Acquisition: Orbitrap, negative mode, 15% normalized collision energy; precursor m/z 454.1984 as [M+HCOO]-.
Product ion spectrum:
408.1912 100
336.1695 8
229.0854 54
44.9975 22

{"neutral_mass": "409.2002", "formula": "C23H27N3O4", "fragments": "408.1912 C23H26N3O4-", "groups": "amide, benzene ring, imidazole", "smiles": "Cc1c(OC(C)C(=O)NCCCn2ccnc2)ccc2c3c(c(=O)oc12)CCCC3", "name": "N-[3-(1H-imidazol-1-yl)propyl]-2-[(4-methyl-6-oxo-7,8,9,10-tetrahydro-6H-benzo[c]chromen-3-yl)oxy]propanamide"}
